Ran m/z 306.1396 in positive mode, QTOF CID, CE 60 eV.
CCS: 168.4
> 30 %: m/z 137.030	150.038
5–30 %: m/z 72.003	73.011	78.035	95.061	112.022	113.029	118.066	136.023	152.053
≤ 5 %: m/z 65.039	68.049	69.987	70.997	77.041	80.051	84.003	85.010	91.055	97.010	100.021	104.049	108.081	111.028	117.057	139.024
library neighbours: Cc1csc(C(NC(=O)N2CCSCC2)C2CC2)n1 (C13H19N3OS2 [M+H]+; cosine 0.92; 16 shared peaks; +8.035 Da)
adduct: [M+H]+
neutral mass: 305.1310
candidate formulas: C9H14F3N9 (-0.3 ppm), C15H25Cl2NO (+3.3 ppm), C10H19N5O6 (-4.0 ppm), C14H19N5OS (+4.2 ppm), C8H19ClF3N7 (-6.3 ppm); 28 CHNOPSFCl formulas within 10 ppm
formula: C14H19N5OS
fragments: 152.053 C8H10NS+, 150.038 C8H8NS+, 137.030 C7H7NS+, 113.029 C5H7NS+, 112.022 C5H6NS+
groups: urea, pyrazole, thiazole
smiles: C(=O)(NCc1ccnn1C)NC(c1nc(C)cs1)C1CC1
name: 3-[cyclopropyl(4-methyl-1,3-thiazol-2-yl)methyl]-1-[(1-methyl-1H-pyrazol-5-yl)methyl]urea
